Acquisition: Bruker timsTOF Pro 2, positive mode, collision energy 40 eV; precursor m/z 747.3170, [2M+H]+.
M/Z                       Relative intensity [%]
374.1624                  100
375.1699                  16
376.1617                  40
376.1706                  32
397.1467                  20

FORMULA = C20H24ClN3O2
FRAGMENTS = 374.1624 C20H25ClN3O2+
RDBE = 10
